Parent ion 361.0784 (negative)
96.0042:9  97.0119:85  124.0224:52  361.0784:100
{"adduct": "[M-H]-", "candidate_formulas": "C18H19ClN2O2S (+0.3 ppm), C22H16FO2P (-4.2 ppm), C17H8F2N8 (+4.6 ppm), C11H24ClN2O5PS (+6.8 ppm); 130 CHNOPSFCl formulas within 10 ppm", "formula": "C18H19ClN2O2S", "rdbe": "10", "smiles": "O=C(NC1(c2ccc(Cl)cc2)CCOCC1)c1scnc1C1CC1", "instrument": "Bruker timsTOF Pro 2", "collision_energy": "stepped 20/40/60 eV", "ccs": "186.5"}
